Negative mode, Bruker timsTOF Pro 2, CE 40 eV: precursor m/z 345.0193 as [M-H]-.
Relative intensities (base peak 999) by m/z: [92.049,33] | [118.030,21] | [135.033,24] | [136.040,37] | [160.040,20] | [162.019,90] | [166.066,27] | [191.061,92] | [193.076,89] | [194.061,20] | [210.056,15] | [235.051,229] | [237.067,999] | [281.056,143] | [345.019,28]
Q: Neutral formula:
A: C15H10N2O6S
Q: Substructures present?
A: carboxylic acid, imide, aniline nitrogen, sulfonamide, benzene ring
Q: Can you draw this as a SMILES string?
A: O=C(O)c1ccc(NS(=O)(=O)c2ccc3c(c2)C(=O)NC3=O)cc1
Q: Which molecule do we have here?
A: 4-(1,3-dioxo-2,3-dihydro-1H-isoindole-5-sulfonamido)benzoic acid
